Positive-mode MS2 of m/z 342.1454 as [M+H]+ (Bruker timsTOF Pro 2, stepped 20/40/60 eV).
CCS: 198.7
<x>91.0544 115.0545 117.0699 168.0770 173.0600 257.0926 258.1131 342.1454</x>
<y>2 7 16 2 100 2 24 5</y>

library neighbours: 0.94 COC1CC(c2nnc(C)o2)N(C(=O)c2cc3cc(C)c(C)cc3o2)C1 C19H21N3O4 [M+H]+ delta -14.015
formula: C18H19N3O4
precursor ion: C18H20N3O4+
smiles: Cc1nnc(C2COCCN2C(=O)c2cc3cc(C)c(C)cc3o2)o1
